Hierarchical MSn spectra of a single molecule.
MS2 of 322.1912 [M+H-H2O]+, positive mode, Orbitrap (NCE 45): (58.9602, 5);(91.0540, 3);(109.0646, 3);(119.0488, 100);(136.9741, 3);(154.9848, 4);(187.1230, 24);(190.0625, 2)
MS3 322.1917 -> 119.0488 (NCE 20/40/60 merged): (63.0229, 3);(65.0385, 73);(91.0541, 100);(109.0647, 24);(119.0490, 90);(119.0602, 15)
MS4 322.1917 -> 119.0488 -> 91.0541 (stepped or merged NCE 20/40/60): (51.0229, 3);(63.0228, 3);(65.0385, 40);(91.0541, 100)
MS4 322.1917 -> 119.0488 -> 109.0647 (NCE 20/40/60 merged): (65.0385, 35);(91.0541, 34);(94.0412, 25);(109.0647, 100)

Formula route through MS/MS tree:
C20H24N3O+ -(C12H17N3)-> C8H7O+ -(CO)-> C7H7+
1. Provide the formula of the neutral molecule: C20H25N3O2
2. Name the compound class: Benzenoids > Benzene and substituted derivatives > Anilides
3. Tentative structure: Cc1ccc(C(=O)NCCCCCC(=O)Nc2ccccc2N)cc1
